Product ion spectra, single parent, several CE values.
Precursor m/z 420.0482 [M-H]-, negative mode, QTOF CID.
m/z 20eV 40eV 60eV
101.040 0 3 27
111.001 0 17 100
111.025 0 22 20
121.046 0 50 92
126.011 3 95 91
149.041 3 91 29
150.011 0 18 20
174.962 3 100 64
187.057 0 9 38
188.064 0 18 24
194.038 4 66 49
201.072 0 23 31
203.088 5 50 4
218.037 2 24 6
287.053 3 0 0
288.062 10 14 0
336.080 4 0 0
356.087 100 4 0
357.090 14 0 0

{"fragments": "174.962 C6H4ClO2S-; 149.041 C9H6FO-; 121.046 C8H6F-; 111.001 C6H4Cl-; 101.040 C8H5-", "formula": "C20H17ClFNO4S", "smiles": "Cc1c(CNC(=O)C2(S(=O)(=O)c3ccc(Cl)cc3)CC2)oc2ccc(F)cc12"}
